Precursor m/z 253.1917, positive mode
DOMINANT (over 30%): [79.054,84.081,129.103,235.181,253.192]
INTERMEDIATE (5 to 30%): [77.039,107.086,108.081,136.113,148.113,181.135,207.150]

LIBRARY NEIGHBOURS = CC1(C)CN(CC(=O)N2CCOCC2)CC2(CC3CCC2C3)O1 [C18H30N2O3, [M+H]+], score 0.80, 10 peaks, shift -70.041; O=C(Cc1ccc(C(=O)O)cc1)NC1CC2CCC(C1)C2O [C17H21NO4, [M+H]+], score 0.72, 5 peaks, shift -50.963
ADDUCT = [M+H]+
CANDIDATE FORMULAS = C11H25FN2O3 (-2.0 ppm), C14H24N2O2 (+2.6 ppm), C9H25ClN6 (+6.0 ppm), C7H21FN8O (+8.7 ppm); 5 CHNOPSFCl formulas within 10 ppm
FORMULA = C14H24N2O2
GROUPS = amide; tertiary amine; morpholine
NAME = 2-[(1S,2R,4R)-6',6'-dimethylspiro[bicyclo[2.2.1]heptane-2,2'-morpholin]-4'-yl]acetamide
SMILES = CC1(C)CN(CC(N)=O)CC2(CC3CCC2C3)O1
INSTRUMENT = Bruker timsTOF Pro 2
COLLISION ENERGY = stepped 20/40/60 eV
CCS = 159.5
